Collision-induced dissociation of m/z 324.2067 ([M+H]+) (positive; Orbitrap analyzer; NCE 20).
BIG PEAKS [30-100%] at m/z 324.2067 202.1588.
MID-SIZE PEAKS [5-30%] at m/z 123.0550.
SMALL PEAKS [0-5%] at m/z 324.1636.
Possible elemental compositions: C10H23F2N9O (+0.2 ppm), C20H25N3O (-1.0 ppm), C15H25F4N3 (+3.0 ppm), C17H26FN3O2 (-4.6 ppm); 7 CHNOPSFCl formulas within 5 ppm. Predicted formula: C20H25N3O. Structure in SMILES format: O=C(CCc1ncc[nH]1)N1C2CCC1CC(Cc1ccccc1)C2.
